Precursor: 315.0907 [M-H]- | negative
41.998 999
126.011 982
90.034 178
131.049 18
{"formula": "C17H17ClN2O2", "precursor_ion": "C17H16ClN2O2-", "diagnostic_ions": "41.998 = cyanate", "smiles": "O=C(NCC1(O)CCc2ccccc21)Nc1ccccc1Cl", "instrument": "Orbitrap ID-X", "collision_energy": "NCE 60%"}
